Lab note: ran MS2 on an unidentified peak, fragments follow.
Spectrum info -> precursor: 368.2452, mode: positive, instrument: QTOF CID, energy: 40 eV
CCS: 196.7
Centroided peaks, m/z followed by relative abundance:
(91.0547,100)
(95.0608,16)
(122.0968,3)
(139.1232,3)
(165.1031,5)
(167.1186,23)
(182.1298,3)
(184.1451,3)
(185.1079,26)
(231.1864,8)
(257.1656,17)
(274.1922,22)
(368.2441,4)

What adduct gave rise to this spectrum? [M+H]+
Assigned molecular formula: C21H29N5O
Assigned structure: CC(NC(=O)N1CCC2(CCN(Cc3ccccc3)CC2)C1)c1cn[nH]c1
